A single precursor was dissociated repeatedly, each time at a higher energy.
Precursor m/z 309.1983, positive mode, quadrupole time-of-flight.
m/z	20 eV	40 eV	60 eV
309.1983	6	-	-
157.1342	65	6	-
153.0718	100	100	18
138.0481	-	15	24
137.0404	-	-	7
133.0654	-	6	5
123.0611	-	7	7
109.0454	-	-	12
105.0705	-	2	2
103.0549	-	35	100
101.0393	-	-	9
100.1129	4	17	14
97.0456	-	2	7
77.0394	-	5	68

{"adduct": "[M+H]+", "fragments": "157.1342 C8H17N2O+; 153.0718 C9H10FO+; 138.0481 C8H7FO+; 109.0454 C7H6F+; 100.1129 C6H14N+", "formula": "C17H25FN2O2", "smiles": "COc1cccc(F)c1C(C)NCC(=O)N1CCCC(C)C1", "name": "2-{[1-(2-fluoro-6-methoxyphenyl)ethyl]amino}-1-(3-methylpiperidin-1-yl)ethan-1-one"}
